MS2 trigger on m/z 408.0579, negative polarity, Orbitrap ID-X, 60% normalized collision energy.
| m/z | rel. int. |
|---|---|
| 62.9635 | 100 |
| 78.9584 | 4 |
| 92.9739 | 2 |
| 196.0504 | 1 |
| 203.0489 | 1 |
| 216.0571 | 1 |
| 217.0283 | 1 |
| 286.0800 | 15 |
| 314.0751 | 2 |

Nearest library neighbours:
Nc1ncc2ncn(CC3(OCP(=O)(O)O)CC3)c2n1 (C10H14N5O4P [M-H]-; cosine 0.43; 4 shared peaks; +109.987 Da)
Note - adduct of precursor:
[M-H]-
Formula:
C14H15F3N3O6P
Which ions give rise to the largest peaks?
286.0800 C12H11F3N3O2-; 78.9584 O3P-; 62.9635 O2P-
Substructure-indicative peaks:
78.9584 = metaphosphate
Predicted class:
Benzodiazines
Substructure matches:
aniline nitrogen; benzene ring; morpholine; trifluoromethyl
Compound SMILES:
O=c1[nH]c2cc(C(F)(F)F)c(N3CCOCC3)cc2n(CP(=O)(O)O)c1=O
Compound:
Fanapanel
